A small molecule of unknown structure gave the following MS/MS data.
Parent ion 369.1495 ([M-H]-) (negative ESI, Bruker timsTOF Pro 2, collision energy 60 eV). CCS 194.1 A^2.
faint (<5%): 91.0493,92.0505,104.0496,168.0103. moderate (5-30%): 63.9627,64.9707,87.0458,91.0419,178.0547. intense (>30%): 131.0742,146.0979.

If [M-H]- is correct, the neutral compound is 369.1495 + 1.0073 = 370.1568 Da.
Formula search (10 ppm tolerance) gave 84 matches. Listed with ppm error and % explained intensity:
C15H20F2N6O3 +0.8 ppm, 92%
C17H26N2O5S +1.4 ppm, 99%
C11H27N6O4PS +4.2 ppm, 99%
Parsimony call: C17H26N2O5S (+1.4 ppm, RDBE 6) beats C11H27N6O4PS, which covers the fragments equally but needs more heteroatom kinds.
Candidate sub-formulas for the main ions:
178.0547 C6H12NO3S-, loss of C11H13NO2
146.0979 C10H12N-, loss of C7H13NO5S
131.0742 C9H9N-, loss of C8H16NO5S
87.0458 C4H7O2-, loss of C13H18N2O3S
64.9707 HO2S-, loss of C17H24N2O3
63.9627 O2S-, loss of C17H25N2O3
Name: 2-[(4-{[(4-methoxypiperidin-1-yl)sulfonyl]amino}phenyl)methyl]butanoic acid; Formula: C17H26N2O5S; SMILES: C(C)C(Cc1ccc(NS(=O)(=O)N2CCC(OC)CC2)cc1)C(=O)O
